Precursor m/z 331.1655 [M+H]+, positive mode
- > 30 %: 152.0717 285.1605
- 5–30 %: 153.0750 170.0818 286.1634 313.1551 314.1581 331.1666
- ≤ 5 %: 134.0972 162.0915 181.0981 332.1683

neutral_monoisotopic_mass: 330.1580
Formulas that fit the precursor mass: C18H22N2O4 (+0.8 ppm), C16H24F2N2OS (+1.5 ppm), C9H21F3N8S (+6.1 ppm), C10H27ClN6O2S (-6.8 ppm); 48 CHNOPSFCl formulas within 10 ppm
Identify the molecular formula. C18H22N2O4
Observed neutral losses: H2O (water) to 313.1551; CH2O2 (formic acid (or H2O + CO)) to 285.1605
Suggested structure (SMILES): Cc1noc(C(C)C)c1C(=O)NCC(C)(C(=O)O)c1ccccc1
Identify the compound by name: 2-methyl-3-{[3-methyl-5-(propan-2-yl)-1,2-oxazol-4-yl]formamido}-2-phenylpropanoic acid
MS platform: Bruker timsTOF Pro 2
Collision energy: 20 eV
CCS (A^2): 175.9
